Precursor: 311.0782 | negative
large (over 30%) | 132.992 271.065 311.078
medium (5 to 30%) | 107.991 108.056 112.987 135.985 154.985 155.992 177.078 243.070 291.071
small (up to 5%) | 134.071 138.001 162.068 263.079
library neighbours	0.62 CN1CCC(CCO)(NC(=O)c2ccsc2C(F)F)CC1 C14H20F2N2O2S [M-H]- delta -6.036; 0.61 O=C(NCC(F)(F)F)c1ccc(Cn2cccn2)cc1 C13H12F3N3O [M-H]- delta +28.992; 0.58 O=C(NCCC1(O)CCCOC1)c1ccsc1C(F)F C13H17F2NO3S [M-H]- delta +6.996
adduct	[M-H]-
neutral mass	312.0856
formula	C13H14F2N4OS
smiles	Cc1nc2n(n1)CC(NC(=O)c1ccsc1C(F)F)CC2
instrument	Bruker timsTOF Pro 2
collision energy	20 eV
ccs	183.3
